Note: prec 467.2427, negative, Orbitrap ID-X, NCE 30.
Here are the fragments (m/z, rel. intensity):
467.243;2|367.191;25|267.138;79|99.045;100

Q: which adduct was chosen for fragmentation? [M-H]-. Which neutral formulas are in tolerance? C18H38Cl2N8O2 (+1.1 ppm), C24H40F4S2 (-1.7 ppm), C28H36O6 (-2.6 ppm), C20H38ClFN4O5 (-3.2 ppm); 69 CHNOPSFCl formulas within 5 ppm. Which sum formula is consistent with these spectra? C28H36O6. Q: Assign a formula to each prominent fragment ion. 367.191 C23H27O4-; 267.138 C18H19O2-; 99.045 C5H7O2-. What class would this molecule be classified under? Benzenoids > Benzene and substituted derivatives > Diphenylmethanes. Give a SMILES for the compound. CC(CC)(Oc1ccc(C2(c3ccc(OC(C)(CC)C(=O)O)cc3)CCCCC2)cc1)C(=O)O. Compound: clinofibrate.
